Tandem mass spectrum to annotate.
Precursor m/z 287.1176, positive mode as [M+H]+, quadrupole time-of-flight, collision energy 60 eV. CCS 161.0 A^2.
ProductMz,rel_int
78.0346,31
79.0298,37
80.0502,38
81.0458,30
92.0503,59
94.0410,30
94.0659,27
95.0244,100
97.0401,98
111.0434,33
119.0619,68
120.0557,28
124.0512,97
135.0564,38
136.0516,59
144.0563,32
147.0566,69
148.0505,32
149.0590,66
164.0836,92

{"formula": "C11H18N4O3S", "groups": "aniline nitrogen; sulfonamide; pyrrolidine", "smiles": "CCOc1nccnc1N1CCC(S(=O)(=O)NC)C1"}
